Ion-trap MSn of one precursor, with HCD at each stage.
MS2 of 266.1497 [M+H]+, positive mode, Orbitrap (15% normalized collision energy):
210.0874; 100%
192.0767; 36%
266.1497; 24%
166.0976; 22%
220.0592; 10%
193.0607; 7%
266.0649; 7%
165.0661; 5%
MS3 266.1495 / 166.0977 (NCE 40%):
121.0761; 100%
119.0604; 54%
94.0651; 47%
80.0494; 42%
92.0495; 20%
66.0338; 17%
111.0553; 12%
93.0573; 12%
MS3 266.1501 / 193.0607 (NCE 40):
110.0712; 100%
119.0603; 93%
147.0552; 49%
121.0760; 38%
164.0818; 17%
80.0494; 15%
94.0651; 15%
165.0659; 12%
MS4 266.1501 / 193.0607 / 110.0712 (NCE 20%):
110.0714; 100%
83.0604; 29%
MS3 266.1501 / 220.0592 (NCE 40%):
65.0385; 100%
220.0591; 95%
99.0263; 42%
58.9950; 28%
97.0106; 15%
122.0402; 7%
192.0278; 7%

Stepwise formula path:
C13H20N3O3+, minus C5H8O2 gives C8H12N3O+
C13H20N3O3+, minus C4H11N gives C9H9N2O3+
Molecular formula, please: C13H19N3O3. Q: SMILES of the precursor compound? Cn1cc(C2C(C(=O)O)CC(=O)N2C(C)(C)C)cn1.
